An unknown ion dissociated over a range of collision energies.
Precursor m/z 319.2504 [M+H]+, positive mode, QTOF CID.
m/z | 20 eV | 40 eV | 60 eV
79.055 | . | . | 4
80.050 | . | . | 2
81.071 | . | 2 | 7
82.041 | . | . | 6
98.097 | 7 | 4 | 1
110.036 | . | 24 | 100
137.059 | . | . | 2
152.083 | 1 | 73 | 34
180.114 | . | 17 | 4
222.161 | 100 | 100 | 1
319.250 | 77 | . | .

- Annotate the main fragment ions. 222.161 C12H20N3O+; 180.114 C9H14N3O+; 152.083 C7H10N3O+
- Give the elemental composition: C18H30N4O
- 2D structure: C1(C)=CCCN(C(=O)Nc2cnn(CCC(C)C)c2C(C)C)C1
- Compound: 5-methyl-N-[1-(3-methylbutyl)-5-(propan-2-yl)-1H-pyrazol-4-yl]-1,2,3,6-tetrahydropyridine-1-carboxamide
